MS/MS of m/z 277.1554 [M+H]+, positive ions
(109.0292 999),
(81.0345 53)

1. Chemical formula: C15H20N2O3
2. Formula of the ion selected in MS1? C15H21N2O3+
3. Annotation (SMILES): Cc1ccoc1C(=O)N1CCCN(C(=O)C2CC2)CC1
4. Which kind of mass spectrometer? Bruker timsTOF Pro 2
5. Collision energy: 60 eV
6. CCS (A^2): 156.5
